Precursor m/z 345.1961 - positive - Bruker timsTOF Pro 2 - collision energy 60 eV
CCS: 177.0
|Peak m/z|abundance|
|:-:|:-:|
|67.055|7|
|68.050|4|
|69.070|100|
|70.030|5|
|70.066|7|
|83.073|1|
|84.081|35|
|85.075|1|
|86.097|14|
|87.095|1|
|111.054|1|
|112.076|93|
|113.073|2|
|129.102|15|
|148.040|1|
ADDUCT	[M+H]+
NEUTRAL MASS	344.1882
CANDIDATE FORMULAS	C15H28N4O3S (+1.8 ppm), C20H25FN2O2 (-3.4 ppm), C10H29ClN8OS (+4.3 ppm), C14H31Cl2FN4 (-6.3 ppm); 39 CHNOPSFCl formulas within 10 ppm
FORMULA	C15H28N4O3S
PRECURSOR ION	C15H29N4O3S+
FRAGMENTS	129.102 C6H13N2O+, 112.076 C6H10NO+, 86.097 C5H12N+, 84.081 C5H10N+, 70.066 C4H8N+, 70.030 C3H4NO+, 69.070 C5H9+, 67.055 C5H7+
DIAGNOSTIC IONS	84.081 = tetrahydropyridinium (piperidine type)
GROUPS	sulfonamide; urea; piperidine; piperazine
NAME	1-(piperidine-1-carbonyl)-4-(piperidine-1-sulfonyl)piperazine
SMILES	O=C(N1CCCCC1)N1CCN(S(=O)(=O)N2CCCCC2)CC1
